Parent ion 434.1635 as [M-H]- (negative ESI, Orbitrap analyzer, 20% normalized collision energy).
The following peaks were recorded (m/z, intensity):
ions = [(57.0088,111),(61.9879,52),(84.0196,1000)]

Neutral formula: C23H22FN5O3. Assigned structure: c1cc2ccccc2c(CNCCNC(=O)c2nonc2N)c1OCc1ccccc1F.
